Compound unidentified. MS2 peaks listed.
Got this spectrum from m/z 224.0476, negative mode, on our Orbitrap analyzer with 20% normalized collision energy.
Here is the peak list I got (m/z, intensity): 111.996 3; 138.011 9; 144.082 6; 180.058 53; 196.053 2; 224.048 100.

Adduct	[M-H]-
Neutral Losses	CO2 (carbon dioxide) to 180.058
Formula	C11H12ClNO2
Smiles	CC1(C)C(C(=O)O)C1c1ccncc1Cl
